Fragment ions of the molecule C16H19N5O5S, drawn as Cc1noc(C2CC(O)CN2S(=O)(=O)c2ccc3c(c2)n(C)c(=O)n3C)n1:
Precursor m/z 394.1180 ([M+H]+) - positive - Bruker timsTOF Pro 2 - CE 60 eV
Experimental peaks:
    68.0494 | 4
    79.0536 | 2
    92.0494 | 25
    106.0651 | 5
    118.0528 | 21
    132.0687 | 3
    133.0763 | 40
    149.0713 | 19
    161.0714 | 100
    177.0662 | 28
Collision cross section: 191.1
